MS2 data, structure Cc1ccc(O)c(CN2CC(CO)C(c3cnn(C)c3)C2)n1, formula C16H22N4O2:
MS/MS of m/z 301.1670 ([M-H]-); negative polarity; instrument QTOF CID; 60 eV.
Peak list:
Abundant (above 30% of base peak): [121.053]
Less abundant (5-30%): [94.031 [C5H4NO-], 108.046 [C6H6NO-], 122.060 [C7H8NO-], 135.056 [C7H7N2O-], 137.073 [C7H9N2O-]]
Low abundance (below 5%): [133.042 [C7H5N2O-]]
CCS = 174.0
